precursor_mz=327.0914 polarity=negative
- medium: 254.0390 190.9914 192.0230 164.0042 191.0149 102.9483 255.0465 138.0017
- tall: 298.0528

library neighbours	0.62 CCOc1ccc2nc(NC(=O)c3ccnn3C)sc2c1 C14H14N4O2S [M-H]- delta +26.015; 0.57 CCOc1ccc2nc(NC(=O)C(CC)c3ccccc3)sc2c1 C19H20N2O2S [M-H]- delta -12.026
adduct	[M-H]-
formula	C16H16N4O2S
groups	amide; benzene ring; thiazole; pyrimidine
smiles	CCOc1ccc2nc(NC(=O)c3ncnc(C)c3C)sc2c1
name	N-(6-Ethoxy-1,3-benzothiazol-2-yl)-5,6-dimethylpyrimidine-4-carboxamide
instrument	Orbitrap ID-X
collision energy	NCE 45
